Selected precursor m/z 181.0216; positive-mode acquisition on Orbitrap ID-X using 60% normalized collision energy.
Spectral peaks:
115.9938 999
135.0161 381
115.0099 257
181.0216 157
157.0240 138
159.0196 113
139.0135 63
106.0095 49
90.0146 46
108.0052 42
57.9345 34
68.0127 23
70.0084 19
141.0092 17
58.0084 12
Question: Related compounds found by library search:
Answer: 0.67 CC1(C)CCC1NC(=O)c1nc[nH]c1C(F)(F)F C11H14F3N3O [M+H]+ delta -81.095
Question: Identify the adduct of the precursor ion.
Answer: [M+H]+
Question: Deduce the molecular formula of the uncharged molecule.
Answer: C5H3F3N2O2
Question: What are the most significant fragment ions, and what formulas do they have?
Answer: 135.0161 C4H2F3N2+, 115.0099 C4HF2N2+
Question: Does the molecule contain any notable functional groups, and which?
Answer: carboxylic acid; imidazole; trifluoromethyl
Question: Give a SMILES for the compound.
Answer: O=C(O)c1nc[nH]c1C(F)(F)F
